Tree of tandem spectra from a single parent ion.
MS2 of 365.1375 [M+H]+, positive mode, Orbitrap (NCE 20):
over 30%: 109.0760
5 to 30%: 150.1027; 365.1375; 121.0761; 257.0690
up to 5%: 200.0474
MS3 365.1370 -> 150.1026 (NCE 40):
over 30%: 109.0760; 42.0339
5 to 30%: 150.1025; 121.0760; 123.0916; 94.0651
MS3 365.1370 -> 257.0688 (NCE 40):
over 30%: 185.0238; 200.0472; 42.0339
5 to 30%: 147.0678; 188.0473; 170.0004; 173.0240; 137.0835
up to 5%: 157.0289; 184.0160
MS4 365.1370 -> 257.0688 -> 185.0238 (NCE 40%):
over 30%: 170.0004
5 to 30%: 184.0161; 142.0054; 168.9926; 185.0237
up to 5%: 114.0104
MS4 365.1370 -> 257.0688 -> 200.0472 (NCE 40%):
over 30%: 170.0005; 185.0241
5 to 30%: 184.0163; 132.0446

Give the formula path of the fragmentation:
C17H22ClN4O3+ -(C9H10ClNO3)-> C8H12N3+
C17H22ClN4O3+ -(C6H8N2)-> C11H14ClN2O3+ -(C2H3NO)-> C9H11ClNO2+
Formula: C17H21ClN4O3
Smiles: COc1cc(OC)c(NC(=O)CN2CCc3c(ncn3C)C2)cc1Cl
